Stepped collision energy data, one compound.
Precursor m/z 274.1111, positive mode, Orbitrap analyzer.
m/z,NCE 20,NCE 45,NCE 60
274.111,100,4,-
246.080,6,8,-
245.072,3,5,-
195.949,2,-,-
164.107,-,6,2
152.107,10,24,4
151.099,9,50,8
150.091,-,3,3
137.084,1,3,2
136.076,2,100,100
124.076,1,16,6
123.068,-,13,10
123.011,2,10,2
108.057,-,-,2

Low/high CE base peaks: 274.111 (C12H20NO4S+) / 136.076 (C8H10NO+).
Precursor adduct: [M+H]+
Which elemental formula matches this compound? C12H19NO4S
Any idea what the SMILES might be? CCN(CCCS(=O)(=O)O)c1cccc(OC)c1
